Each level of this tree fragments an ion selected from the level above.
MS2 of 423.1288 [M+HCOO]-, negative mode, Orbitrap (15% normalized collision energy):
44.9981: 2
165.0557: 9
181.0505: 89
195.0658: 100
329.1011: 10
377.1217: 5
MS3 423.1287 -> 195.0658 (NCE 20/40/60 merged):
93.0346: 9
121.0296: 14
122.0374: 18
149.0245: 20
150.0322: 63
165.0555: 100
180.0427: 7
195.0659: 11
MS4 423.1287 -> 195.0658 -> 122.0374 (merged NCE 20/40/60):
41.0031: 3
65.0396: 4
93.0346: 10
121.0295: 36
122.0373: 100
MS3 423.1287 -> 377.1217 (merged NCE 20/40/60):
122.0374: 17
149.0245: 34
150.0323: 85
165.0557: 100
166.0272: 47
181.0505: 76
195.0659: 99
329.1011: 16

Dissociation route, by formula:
C20H23O10- -(C10H12O6)-> C10H11O4- -(C3H5O2)-> C7H6O2-
C20H23O10- -(CH2O2)-> C19H21O8-
FORMULA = C19H22O8
SMILES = COC(=O)c1ccc(OC(CO)C(O)c2ccc(O)c(OC)c2)c(OC)c1
